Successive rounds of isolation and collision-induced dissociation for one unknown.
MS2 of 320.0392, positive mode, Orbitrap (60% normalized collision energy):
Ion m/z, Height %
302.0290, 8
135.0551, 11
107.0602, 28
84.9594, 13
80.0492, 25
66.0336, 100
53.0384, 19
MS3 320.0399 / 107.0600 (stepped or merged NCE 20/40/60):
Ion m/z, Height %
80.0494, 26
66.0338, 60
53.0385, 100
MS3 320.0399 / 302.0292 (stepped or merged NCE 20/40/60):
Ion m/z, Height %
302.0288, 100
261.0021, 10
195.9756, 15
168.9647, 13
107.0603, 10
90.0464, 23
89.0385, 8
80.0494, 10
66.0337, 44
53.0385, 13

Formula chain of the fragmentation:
C14H15BrN3O+, minus C8H8BrNO gives C6H7N2+
C14H15BrN3O+, minus H2O gives C14H13BrN3+
Which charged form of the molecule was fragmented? [M+H]+. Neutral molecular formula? C14H14BrN3O. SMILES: Cc1cc(NC(=O)c2ncnc(C)c2C)ccc1Br. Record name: N-(4-Bromo-3-methylphenyl)-5,6-dimethylpyrimidine-4-carboxamide.
